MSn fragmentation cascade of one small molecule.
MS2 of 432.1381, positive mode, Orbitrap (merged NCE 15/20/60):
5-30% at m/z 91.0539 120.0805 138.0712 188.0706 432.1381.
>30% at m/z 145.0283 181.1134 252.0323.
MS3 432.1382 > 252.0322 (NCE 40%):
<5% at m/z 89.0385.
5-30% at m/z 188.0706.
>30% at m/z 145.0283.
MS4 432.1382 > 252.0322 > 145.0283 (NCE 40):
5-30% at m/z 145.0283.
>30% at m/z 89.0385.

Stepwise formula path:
C21H23FN3O4S+ -(C10H13FN2)-> C11H10NO4S+ -(C2H5NO2S)-> C9H5O2+
Note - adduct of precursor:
[M+H]+
Based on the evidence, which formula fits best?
C21H22FN3O4S
Enter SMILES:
O=C(NCCS(=O)(=O)N1CCN(c2ccccc2F)CC1)c1cc2ccccc2o1
